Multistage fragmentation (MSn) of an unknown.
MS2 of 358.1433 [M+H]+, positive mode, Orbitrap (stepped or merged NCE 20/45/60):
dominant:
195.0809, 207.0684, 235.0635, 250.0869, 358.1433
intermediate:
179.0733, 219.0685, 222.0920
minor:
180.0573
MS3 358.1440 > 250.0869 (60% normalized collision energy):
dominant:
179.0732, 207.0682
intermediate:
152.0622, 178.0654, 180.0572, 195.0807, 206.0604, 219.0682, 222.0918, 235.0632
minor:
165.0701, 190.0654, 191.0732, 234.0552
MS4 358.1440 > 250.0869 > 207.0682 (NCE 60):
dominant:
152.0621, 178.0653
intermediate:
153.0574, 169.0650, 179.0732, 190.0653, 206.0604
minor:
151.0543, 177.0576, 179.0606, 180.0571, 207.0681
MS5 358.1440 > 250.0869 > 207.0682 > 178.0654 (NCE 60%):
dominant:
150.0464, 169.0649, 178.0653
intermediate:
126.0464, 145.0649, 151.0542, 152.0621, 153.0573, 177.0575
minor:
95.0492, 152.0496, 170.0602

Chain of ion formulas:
C23H20NO3+ -(C7H8O)-> C16H12NO2+ -(C2H3O)-> C14H9NO+ -(CHO)-> C13H8N+
{"formula": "C23H19NO3", "class": "Diphenylmethanes", "smiles": "c1(OC)ccc(C(=C2C(=O)Nc3ccccc32)c2ccc(OC)cc2)cc1"}
